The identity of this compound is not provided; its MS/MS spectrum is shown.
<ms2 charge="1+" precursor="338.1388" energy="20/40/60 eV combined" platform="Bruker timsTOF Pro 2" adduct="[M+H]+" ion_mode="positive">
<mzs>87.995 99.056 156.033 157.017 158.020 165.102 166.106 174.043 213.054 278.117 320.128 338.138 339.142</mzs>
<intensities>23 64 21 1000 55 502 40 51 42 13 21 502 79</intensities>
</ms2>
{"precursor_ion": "C15H21ClN5O2+", "fragments": "165.102 C9H13N2O+, 157.017 C6H6ClN2O+, 99.056 C4H7N2O+", "formula": "C15H20ClN5O2", "rdbe": "8", "groups": "amide; pyrazole; aryl chloride", "smiles": "Cc1nnc(CC2CCC(NC(=O)c3nn(C)c(C)c3Cl)C2)o1"}
